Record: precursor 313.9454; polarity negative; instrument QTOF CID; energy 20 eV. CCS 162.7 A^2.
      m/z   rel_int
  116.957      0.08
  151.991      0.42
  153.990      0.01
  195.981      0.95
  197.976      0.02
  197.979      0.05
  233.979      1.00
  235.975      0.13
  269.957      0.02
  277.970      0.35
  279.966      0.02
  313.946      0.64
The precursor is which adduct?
[M-H]-
Which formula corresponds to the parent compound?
C12H7Cl2NO3S
In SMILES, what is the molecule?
O=C(O)c1ccc(Cl)c(NC(=O)c2ccc(Cl)s2)c1
Library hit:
4-chloro-3-(5-chlorothiophene-2-amido)benzoic acid
